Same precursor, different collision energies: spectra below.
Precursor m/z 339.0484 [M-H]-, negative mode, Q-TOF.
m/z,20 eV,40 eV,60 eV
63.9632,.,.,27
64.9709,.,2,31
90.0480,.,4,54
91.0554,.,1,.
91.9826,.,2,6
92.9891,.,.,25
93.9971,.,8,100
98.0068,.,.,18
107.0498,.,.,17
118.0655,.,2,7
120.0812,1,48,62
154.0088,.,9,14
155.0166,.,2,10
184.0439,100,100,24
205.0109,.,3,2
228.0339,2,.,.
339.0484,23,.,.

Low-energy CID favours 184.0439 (C8H10NO2S-), whereas high-energy CID favours 93.9971 (CH4NO2S-).
{"fragments": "184.0439 C8H10NO2S-, 154.0088 C7H6O2S-, 107.0498 C7H7O-, 98.0068 C4H4NS-, 93.9971 CH4NO2S-, 92.9891 CH3NO2S-, 90.0480 C7H6-, 64.9709 HO2S-", "formula": "C14H16N2O4S2", "smiles": "Cc1ncc(CN(C)S(=O)(=O)c2ccc(C(=O)O)c(C)c2)s1"}
